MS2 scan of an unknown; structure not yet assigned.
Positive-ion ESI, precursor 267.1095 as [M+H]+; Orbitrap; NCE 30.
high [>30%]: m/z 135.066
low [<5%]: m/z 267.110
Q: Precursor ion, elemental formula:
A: C11H15N4O4+
Q: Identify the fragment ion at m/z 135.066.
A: C6H7N4+
Q: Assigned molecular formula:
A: C11H14N4O4
Q: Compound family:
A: Nucleosides, nucleotides, and analogues > Imidazole4,5-cpyridine ribonucleosides and ribonucleotides
Q: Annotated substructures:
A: alcohol; pyridine; imidazole
Q: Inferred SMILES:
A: Nc1nccc2c1ncn2C1OC(CO)C(O)C1O
